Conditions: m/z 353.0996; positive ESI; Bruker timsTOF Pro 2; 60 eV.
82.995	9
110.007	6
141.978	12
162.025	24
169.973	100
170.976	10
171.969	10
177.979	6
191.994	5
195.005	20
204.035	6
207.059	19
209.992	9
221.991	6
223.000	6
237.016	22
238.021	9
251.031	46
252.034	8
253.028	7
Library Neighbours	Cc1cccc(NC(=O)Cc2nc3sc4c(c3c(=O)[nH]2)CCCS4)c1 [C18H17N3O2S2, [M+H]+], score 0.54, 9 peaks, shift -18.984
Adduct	[M+H]+
Neutral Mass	352.0915
Candidate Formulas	C14H21ClO8 (-0.5 ppm), C16H20N2O3S2 (+2.2 ppm), C8H17Cl2F3N8 (+5.1 ppm); 119 CHNOPSFCl formulas within 10 ppm
Formula	C16H20N2O3S2
Fragments	251.031 C11H11N2OS2+, 237.016 C10H9N2OS2+, 207.059 C10H11N2OS+, 195.005 C8H7N2S2+, 162.025 C8H6N2S+
Smiles	CCOC(=O)C(C)CCc1nc2sc3c(c2c(=O)[nH]1)CCCS3
Name	ethyl 2-methyl-4-{3-oxo-8,10-dithia-4,6-diazatricyclo[7.4.0.0,2,7]trideca-1(9),2(7),5-trien-5-yl}butanoate
